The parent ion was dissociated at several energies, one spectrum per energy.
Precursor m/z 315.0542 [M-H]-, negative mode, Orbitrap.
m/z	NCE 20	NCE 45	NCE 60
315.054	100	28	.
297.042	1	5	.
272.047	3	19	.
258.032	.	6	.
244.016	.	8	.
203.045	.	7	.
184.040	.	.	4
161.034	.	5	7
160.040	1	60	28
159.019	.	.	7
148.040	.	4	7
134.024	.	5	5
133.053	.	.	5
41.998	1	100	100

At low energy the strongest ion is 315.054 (C16H12ClN2O3-), but at high energy 41.998 (CNO-) outgrows it.
fragments	272.047 C15H11ClNO2-; 160.040 C9H6NO2-; 41.998 CNO-
formula	C16H13ClN2O3
smiles	O=C(Nc1ccc2c(c1)C(=O)NCCO2)c1cccc(Cl)c1
